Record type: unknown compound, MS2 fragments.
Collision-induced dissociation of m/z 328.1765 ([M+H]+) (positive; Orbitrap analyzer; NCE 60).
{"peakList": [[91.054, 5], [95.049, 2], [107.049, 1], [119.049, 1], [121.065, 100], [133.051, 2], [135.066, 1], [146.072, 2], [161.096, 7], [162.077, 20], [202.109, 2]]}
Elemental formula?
C17H21N5O2
Proposed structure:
COc1ccc(CC(C)(O)CNc2ncnc3c2ncn3C)cc1
